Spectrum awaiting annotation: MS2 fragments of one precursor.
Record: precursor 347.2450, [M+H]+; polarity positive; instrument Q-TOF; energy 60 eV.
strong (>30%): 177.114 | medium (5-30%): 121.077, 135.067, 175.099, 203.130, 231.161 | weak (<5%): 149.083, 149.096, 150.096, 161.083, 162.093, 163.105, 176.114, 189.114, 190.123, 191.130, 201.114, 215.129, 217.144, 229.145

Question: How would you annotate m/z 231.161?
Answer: C13H19N4+
Question: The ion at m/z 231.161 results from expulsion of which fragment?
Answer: C6H12O2
Question: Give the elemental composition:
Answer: C19H30N4O2
Question: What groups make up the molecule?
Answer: piperidine; pyrrolidine; pyrimidine
Question: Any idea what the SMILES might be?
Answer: C1CN(c2cc(N3CCCC3)ncn2)CCC1OCC1CCCCO1
